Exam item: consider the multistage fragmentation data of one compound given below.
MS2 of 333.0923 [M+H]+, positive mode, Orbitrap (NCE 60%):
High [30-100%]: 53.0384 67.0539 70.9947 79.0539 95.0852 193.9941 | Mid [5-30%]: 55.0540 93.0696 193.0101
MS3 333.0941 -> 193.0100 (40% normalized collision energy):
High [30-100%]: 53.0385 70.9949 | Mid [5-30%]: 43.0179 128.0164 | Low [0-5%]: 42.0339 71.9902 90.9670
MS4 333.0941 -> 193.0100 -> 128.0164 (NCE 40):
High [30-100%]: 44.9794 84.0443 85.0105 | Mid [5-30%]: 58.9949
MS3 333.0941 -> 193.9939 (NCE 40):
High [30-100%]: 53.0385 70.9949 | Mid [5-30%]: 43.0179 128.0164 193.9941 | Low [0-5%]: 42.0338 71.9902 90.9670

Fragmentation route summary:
C13H21N2O4S2+ -(C8H12O2)-> C5H9N2O2S2+ -(H3NOS)-> C5H6NOS+
Question: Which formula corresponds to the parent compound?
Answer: C13H20N2O4S2
Question: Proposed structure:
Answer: Cc1nc(S(=O)(=O)NC(=O)CCC2CCOCC2)sc1C
